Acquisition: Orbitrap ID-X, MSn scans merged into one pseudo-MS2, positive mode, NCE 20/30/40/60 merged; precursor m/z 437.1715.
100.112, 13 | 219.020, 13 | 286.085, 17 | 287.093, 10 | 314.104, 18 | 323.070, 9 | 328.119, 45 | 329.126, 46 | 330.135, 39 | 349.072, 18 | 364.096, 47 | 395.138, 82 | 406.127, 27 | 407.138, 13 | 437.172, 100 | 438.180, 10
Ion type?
[M]+
Determine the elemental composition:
C22H24ClN7O
Assign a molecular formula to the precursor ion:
C22H24ClN7O+
Report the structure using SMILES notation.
N1CCN(c2ccc(Nc3ncc(Cl)c(Nc4ccccc4C(=O)NC)n3)cc2)CC1
